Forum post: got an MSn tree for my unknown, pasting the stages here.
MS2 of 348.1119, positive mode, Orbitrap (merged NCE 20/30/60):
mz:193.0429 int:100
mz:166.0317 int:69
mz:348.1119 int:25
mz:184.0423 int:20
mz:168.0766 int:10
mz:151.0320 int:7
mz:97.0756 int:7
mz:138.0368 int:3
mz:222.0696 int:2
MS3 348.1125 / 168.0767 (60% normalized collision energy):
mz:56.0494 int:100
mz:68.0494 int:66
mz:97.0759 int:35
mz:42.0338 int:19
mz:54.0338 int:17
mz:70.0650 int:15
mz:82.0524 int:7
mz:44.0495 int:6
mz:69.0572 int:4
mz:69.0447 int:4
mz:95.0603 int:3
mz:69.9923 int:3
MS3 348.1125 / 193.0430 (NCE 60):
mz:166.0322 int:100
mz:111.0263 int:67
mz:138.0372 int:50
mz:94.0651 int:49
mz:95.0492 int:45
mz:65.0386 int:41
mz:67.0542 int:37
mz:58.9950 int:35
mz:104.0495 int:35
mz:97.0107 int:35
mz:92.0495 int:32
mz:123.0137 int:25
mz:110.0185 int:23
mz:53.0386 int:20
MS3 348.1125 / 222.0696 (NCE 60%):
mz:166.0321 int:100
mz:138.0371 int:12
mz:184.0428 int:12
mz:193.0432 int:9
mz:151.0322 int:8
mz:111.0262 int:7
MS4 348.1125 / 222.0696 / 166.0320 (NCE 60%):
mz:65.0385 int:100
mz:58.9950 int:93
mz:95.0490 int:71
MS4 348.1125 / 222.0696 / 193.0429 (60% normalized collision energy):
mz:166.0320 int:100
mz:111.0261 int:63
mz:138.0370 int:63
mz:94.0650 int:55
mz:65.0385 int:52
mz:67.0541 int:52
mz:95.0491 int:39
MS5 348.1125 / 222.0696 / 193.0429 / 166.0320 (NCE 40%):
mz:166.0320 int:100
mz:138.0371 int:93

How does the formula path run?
C15H18N5O3S+, minus C8H8N2OS gives C7H10N3O2+
C15H18N5O3S+, minus C6H9N3O2 gives C9H9N2OS+
C15H18N5O3S+, minus C5H6N2O2 gives C10H12N3OS+, minus C2H4N2 gives C8H8NOS+
C15H18N5O3S+, minus C5H6N2O2 gives C10H12N3OS+, minus CH3N gives C9H9N2OS+, minus CHN gives C8H8NOS+
1. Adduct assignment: [M+H]+
2. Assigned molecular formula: C15H17N5O3S
3. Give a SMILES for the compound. Cc1sc2nc(CN3CCN4C(=O)NC(=O)C4C3)[nH]c(=O)c2c1C
